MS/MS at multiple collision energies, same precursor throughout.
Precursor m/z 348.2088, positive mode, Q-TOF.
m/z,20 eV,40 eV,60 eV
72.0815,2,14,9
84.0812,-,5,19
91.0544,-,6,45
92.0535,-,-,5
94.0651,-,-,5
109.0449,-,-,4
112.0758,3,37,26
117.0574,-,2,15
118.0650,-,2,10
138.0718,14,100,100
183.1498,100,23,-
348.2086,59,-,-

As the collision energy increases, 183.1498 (C10H19N2O+) gives way to 138.0718 (C8H9FN+) as the dominant ion.
{"adduct": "[M+H]+", "fragments": "183.1498 C10H19N2O+, 138.0718 C8H9FN+, 118.0650 C8H8N+, 117.0574 C8H7N+, 112.0758 C6H10NO+, 91.0544 C7H7+, 84.0812 C5H10N+, 72.0815 C4H10N+", "formula": "C19H26FN3O2", "smiles": "Cc1cccc(NCC(=O)N2CCC(C(=O)N3CCCC3)CC2)c1F"}
